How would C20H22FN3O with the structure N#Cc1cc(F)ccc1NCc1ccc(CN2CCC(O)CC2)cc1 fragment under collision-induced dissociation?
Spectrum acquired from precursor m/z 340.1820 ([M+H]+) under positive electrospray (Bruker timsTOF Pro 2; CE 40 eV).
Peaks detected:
93.0701 0.03; 104.0624 0.13; 147.0359 0.69; 212.0873 0.06; 222.0721 0.02; 224.0757 0.06; 237.0823 0.02; 238.0898 0.02; 239.0987 1.00
Collision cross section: 178.2
